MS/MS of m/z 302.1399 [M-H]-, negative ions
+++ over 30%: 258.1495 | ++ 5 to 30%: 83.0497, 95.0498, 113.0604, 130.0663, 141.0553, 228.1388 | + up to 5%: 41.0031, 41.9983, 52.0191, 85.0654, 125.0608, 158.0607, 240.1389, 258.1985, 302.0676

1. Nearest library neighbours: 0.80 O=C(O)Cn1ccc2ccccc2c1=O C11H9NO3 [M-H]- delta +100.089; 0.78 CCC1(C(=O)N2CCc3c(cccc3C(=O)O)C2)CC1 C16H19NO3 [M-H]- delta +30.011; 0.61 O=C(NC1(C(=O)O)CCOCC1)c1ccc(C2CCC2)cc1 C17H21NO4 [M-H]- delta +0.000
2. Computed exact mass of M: 303.1471
3. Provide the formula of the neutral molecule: C17H21NO4
4. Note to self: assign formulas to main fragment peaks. 258.1495 C16H20NO2-; 141.0553 C7H9O3-; 113.0604 C6H9O2-
5. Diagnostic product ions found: 41.9983 = cyanate
6. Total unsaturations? 8
7. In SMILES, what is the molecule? O=C(O)C1c2ccccc2CCN1C(=O)CCC1CCCO1
8. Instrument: Orbitrap ID-X
9. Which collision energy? stepped or merged NCE 15/20/60
